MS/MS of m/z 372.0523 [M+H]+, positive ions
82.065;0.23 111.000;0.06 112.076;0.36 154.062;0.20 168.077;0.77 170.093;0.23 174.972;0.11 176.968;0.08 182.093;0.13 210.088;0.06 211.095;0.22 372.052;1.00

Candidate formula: C15H15Cl2N3O4. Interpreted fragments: 182.093 C8H12N3O2+; 174.972 C7H5Cl2O+; 170.093 C7H12N3O2+; 168.077 C7H10N3O2+; 154.062 C6H8N3O2+; 112.076 C6H10NO+; 111.000 C6H4Cl+; 82.065 C5H8N+. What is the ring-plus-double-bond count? 9. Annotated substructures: amide, benzene ring, piperidine, aryl chloride. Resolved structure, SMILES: O=C(COc1ccc(Cl)cc1Cl)N1CCC(c2n[nH]c(=O)o2)CC1. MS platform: Bruker timsTOF Pro 2. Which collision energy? stepped 20/40/60 eV. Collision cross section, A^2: 187.6.
